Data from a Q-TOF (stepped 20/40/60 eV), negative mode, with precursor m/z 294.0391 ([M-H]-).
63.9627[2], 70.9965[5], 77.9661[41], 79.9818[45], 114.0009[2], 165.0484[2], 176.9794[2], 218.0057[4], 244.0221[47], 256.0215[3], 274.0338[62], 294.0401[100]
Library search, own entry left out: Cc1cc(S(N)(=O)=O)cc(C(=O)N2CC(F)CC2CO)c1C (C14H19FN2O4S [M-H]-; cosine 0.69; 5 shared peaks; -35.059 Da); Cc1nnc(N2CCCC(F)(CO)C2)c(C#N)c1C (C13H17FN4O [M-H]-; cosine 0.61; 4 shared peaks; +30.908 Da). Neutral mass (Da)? 295.0461. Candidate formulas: C9H14FN3O3S2 (+1.1 ppm), C11H18ClNO2S2 (-1.3 ppm), C6H15F2N3O4S2 (-2.8 ppm), C7H16F2NO5PS (+3.0 ppm); 59 CHNOPSFCl formulas within 10 ppm. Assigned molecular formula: C9H14FN3O3S2. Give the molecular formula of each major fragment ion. 274.0338 C9H12N3O3S2-; 244.0221 C8H10N3O2S2-; 218.0057 C6H8N3O2S2-; 79.9818 H2NO2S-; 77.9661 NO2S-. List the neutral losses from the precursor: FH (hydrogen fluoride) to 274.0338. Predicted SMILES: Cc1nc(N2CC(F)CC2CO)sc1S(N)(=O)=O.
